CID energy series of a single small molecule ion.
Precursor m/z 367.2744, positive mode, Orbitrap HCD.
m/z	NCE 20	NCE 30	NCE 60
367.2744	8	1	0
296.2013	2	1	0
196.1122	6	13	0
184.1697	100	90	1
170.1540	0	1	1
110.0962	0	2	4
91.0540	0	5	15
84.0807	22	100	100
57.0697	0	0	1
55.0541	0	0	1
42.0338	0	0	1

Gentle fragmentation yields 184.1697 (C11H22NO+) as the main ion, while stronger fragmentation makes 84.0807 (C5H10N+) the main ion.
Question: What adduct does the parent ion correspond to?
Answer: [M+H]+
Question: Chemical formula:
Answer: C24H34N2O
Question: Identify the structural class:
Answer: Benzenoids > Benzene and substituted derivatives > Phenylmethylamines
Question: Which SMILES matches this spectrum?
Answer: CC(C)COCC(CN(Cc1ccccc1)c1ccccc1)N1CCCC1
Question: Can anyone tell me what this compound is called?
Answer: bepridil
